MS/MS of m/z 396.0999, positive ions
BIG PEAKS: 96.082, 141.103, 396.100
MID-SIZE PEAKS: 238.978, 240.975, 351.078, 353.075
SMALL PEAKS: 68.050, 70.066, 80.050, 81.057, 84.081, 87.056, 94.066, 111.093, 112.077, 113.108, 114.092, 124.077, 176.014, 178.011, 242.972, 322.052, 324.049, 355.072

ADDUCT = [M+H]+
CANDIDATE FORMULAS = C17H19Cl2N5O2 (+2.6 ppm), C17H18FN3O5S (-6.3 ppm), C17H24Cl2FNO2S (+9.5 ppm); 178 CHNOPSFCl formulas within 10 ppm
FORMULA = C17H19Cl2N5O2
FRAGMENTS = 351.078 C16H17Cl2N4O+, 141.103 C7H13N2O+, 96.082 C6H10N+
GROUPS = amide; tertiary amine; benzene ring; piperidine; pyrazole; aryl chloride
SMILES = NC(=O)CN1CCCC(NC(=O)c2ccn(-c3ccc(Cl)c(Cl)c3)n2)C1
NAME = N-[1-(carbamoylmethyl)piperidin-3-yl]-1-(3,4-dichlorophenyl)-1H-pyrazole-3-carboxamide
INSTRUMENT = Bruker timsTOF Pro 2
COLLISION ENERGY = 20/40/60 eV combined
CCS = 200.8
